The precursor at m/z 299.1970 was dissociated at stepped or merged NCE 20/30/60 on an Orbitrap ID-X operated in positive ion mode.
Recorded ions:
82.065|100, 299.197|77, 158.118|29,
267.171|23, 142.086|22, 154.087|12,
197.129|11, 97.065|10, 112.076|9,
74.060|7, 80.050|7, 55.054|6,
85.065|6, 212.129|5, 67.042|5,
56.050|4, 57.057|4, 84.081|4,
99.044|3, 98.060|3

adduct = [M+H]+
neutral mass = 298.1893
precursor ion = C15H27N2O4+
fragments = 267.171 C14H23N2O3+; 158.118 C8H16NO2+; 82.065 C5H8N+
neutral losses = CH4O (methanol) to 267.171
formula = C15H26N2O4
rdbe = 4
groups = amide; piperidine; morpholine
smiles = CON1CCC(C(=O)N2CCOC(C3CCCO3)C2)CC1
